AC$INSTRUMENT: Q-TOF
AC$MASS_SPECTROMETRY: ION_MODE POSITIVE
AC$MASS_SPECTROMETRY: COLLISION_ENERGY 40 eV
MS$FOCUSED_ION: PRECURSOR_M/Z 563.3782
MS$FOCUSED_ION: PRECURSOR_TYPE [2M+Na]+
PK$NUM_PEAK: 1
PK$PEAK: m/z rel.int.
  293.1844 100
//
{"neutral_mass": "270.1943", "formula": "C14H26N2O3"}
